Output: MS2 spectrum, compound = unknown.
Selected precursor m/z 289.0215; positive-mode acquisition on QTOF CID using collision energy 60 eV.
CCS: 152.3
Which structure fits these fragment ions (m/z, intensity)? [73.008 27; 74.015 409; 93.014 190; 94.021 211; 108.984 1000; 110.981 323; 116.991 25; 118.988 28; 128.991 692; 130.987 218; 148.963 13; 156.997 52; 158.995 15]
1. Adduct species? [M+H-CH3OH]+
2. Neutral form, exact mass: 320.0398
3. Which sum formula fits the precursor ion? C11H11ClFN2O2S+
4. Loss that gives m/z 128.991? C5H8N2O2S
5. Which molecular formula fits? C12H14ClFN2O3S
6. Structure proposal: COCCN(CCC#N)S(=O)(=O)c1cccc(Cl)c1F
